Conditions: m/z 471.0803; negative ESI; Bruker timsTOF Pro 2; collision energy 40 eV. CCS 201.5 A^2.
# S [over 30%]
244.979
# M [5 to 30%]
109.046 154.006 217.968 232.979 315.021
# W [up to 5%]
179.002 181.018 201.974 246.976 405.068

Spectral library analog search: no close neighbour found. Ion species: [M+HCOO]-. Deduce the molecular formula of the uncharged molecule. C19H20ClFN2O4S. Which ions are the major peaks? 244.979 C8H6ClN2O3S-, 232.979 C7H6ClN2O3S-, 217.968 C7H5ClNO3S-, 154.006 C7H5ClNO-, 109.046 C7H6F-. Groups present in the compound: amide, alcohol, sulfonamide, benzene ring, piperidine, aryl fluoride, aryl chloride. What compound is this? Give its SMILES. c1(S(=O)(=O)N2CCC(O)(Cc3ccccc3F)CC2)cc(Cl)cc(C(N)=O)c1. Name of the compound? 3-chloro-5-({4-[(2-fluorophenyl)methyl]-4-hydroxypiperidin-1-yl}sulfonyl)benzamide.
